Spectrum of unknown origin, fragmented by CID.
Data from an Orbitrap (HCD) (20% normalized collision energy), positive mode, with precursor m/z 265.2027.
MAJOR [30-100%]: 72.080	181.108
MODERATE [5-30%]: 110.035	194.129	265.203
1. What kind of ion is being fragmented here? [M+H]+
2. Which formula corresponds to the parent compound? C14H24N4O
3. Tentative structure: CC(C)CC(C)n1nccc1NC(=O)N1CC(C)C1
